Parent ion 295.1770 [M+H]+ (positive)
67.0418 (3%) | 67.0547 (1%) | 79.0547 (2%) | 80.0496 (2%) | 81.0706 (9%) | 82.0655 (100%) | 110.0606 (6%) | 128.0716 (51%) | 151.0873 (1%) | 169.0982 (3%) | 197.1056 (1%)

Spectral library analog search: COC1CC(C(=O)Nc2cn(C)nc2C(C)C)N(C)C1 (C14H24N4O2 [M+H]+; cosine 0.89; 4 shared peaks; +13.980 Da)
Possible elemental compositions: C14H22N4O3 (+1.8 ppm), C11H23FN4O4 (-2.1 ppm), C12H24F2N4S (+2.5 ppm), C12H27N2O4P (-3.8 ppm), C13H27ClN2O3 (-4.4 ppm); 13 CHNOPSFCl formulas within 10 ppm
Which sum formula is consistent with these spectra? C14H22N4O3
Major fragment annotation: 128.0716 C6H10NO2+, 110.0606 C6H8NO+, 82.0655 C5H8N+, 81.0706 C6H9+
Which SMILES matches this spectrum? CC(C)CCC(=O)NC1CC(C(=O)O)CC1n1ccnn1
Instrument: Bruker timsTOF Pro 2
Energy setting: 40 eV
CCS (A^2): 171.6
